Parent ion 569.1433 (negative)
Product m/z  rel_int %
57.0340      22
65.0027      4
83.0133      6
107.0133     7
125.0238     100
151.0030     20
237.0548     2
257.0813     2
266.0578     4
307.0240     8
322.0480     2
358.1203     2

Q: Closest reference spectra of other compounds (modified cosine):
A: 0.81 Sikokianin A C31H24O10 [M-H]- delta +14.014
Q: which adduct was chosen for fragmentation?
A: [M-H]-
Q: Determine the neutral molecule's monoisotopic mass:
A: 570.1526
Q: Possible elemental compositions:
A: C22H20F6N10S (+1.5 ppm), C32H26O10 (-3.5 ppm), C24H21ClF6N8 (+4.2 ppm); 391 CHNOPSFCl formulas within 5 ppm
Q: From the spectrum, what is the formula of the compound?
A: C32H26O10
Q: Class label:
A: Biflavonoids and polyflavonoids
Q: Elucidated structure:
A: COc1ccc(C2Oc3cc(O)cc(O)c3C(=O)C2C2C(=O)c3c(O)cc(O)cc3OC2c2ccc(OC)cc2)cc1
Q: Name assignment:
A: (-)-CHAMAEJASMENIN B
Q: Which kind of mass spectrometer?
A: Orbitrap ID-X
Q: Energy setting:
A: 60% (normalized)
